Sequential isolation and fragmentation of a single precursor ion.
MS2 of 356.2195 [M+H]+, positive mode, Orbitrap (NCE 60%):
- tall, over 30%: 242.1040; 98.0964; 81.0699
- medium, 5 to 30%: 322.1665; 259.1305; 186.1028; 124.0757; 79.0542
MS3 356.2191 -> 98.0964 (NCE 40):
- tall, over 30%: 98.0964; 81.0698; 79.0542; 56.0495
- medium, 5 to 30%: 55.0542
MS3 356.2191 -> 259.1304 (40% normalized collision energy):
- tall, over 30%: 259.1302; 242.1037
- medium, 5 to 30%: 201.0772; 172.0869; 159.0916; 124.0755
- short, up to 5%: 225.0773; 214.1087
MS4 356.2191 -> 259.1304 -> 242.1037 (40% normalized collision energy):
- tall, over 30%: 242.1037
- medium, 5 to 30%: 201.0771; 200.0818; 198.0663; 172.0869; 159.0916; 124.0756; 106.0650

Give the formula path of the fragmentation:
C18H26N7O+ -(C12H14N6O)-> C6H12N+
C18H26N7O+ -(C6H11N)-> C12H15N6O+ -(H3N)-> C12H12N5O+
Q: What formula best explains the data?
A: C18H25N7O
Q: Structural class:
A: Organic acids and derivatives > Carboxylic acids and derivatives > Carboxylic acid derivatives
Q: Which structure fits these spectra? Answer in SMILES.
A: Cc1ccc(Nc2cc(NC3CCCCC3N)nnc2C(N)=O)nc1C
